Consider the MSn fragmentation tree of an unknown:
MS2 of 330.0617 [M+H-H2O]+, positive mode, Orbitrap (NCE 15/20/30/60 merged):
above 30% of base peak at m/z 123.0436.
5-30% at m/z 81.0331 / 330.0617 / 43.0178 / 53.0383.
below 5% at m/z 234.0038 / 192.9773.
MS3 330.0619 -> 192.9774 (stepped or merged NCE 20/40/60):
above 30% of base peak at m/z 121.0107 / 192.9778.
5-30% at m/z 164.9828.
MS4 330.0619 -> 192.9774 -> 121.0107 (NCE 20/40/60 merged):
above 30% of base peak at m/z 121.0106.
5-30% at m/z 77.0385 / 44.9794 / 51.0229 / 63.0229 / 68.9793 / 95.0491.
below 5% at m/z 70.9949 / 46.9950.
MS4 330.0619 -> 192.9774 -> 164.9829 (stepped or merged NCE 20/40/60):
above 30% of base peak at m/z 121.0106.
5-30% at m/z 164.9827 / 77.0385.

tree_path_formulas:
C17H16NO2S2+ -(C8H11NO)-> C9H5OS2+ -(CO)-> C8H5S2+
1. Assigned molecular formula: C17H17NO3S2
2. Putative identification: N-(2-{[2,2'-bithiophene]-5-yl}-2-hydroxyethyl)-2,5-dimethylfuran-3-carboxamide
3. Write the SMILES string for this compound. Cc1cc(C(=O)NCC(O)c2ccc(-c3cccs3)s2)c(C)o1
